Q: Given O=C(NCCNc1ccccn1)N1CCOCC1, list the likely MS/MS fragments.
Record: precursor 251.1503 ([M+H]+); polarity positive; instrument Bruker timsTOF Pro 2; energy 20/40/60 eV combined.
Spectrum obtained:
**strong [> 30 %]** 121.0763,164.0824
**medium [5–30 %]** 70.0285,78.0337,157.0980
**weak [≤ 5 %]** 94.0651,95.0604,114.0553
